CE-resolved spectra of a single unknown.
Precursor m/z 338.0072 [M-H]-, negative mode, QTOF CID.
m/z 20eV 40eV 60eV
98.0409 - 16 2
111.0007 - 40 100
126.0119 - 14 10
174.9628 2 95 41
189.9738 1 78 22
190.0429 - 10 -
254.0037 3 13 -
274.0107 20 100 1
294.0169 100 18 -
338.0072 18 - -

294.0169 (C11H11ClF2NO2S-) rules the low-energy spectrum, and 111.0007 (C6H4Cl-) rules the high-energy one.
1. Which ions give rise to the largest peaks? 294.0169 C11H11ClF2NO2S-; 274.0107 C11H10ClFNO2S-; 189.9738 C6H5ClNO2S-; 174.9628 C6H4ClO2S-; 111.0007 C6H4Cl-; 98.0409 C5H5FN-
2. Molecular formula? C12H12ClF2NO4S
3. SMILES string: O=C(O)c1ccc(S(=O)(=O)NC2CCCC2(F)F)c(Cl)c1
4. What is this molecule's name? 3-chloro-4-[(2,2-difluorocyclopentyl)sulfamoyl]benzoic acid
